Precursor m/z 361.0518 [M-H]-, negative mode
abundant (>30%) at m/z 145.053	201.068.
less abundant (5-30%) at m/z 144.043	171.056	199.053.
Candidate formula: C18H16Cl2N2O2. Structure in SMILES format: CN(Cc1ccc(Cl)cc1Cl)C(=O)c1ccc2c(c1)CCC(=O)N2. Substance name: N-[(2,4-dichlorophenyl)methyl]-N-methyl-2-oxo-1,2,3,4-tetrahydroquinoline-6-carboxamide. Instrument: Bruker timsTOF Pro 2. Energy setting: 60 eV. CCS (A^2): 193.1.
